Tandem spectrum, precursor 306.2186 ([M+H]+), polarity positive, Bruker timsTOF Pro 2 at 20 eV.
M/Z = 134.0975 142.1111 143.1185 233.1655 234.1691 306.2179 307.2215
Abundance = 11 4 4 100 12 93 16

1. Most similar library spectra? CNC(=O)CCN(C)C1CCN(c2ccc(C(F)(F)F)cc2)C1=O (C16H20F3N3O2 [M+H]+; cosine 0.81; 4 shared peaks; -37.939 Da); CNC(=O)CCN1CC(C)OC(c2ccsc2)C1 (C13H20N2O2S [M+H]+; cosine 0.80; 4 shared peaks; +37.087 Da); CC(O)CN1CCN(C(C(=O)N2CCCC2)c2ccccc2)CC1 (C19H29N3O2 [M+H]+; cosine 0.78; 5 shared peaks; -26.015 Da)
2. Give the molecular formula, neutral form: C17H27N3O2
3. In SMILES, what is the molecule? COCCN1CCN(C(C(=O)N(C)C)c2ccccc2)CC1
